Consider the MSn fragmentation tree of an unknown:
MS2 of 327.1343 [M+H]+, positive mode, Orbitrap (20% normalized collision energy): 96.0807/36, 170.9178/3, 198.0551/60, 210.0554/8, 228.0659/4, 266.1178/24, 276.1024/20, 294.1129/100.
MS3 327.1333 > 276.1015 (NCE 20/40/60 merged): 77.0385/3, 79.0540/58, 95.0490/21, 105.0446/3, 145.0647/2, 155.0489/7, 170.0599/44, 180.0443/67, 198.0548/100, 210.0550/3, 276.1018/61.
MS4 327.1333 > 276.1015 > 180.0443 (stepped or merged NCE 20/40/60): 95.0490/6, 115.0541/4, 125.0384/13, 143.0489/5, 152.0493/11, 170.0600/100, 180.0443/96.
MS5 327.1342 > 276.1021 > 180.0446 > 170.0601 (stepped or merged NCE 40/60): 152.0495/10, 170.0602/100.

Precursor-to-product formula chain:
C18H19N2O4+ -(H5NO2)-> C18H14NO2+ -(C6H8O)-> C12H6NO+
Formula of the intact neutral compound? C18H18N2O4. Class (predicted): Organoheterocyclic compounds > Isoquinolines and derivatives > Isoquinolones and derivatives. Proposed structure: O=C(CCCCCN1C(=O)c2cccc3cccc(c23)C1=O)NO. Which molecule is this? scriptaid.
